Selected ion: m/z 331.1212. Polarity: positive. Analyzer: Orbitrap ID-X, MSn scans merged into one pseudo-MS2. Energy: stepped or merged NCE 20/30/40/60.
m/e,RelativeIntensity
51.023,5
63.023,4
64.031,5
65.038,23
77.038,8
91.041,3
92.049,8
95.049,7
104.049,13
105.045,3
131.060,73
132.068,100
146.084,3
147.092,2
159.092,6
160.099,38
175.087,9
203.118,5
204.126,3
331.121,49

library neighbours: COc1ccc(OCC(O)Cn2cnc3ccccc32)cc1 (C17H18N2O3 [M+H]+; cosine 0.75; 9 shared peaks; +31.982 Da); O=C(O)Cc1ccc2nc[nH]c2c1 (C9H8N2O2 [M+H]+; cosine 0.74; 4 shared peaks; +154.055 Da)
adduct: [M+H]+
neutral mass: 330.1135
formula: C18H19ClN2O2
diagnostic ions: 77.038 = phenyl
rdbe: 10
smiles: c1(COc2ccc(Cl)cc2)nc2ccccc2n1CCOCC
